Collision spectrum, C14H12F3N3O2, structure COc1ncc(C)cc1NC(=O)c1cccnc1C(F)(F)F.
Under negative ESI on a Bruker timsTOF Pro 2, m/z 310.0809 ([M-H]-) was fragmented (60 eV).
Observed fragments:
<masses>68.9952 76.0170 76.0197 92.9961 119.0118 146.0226</masses>
<heights>22 20 21 338 27 1000</heights>
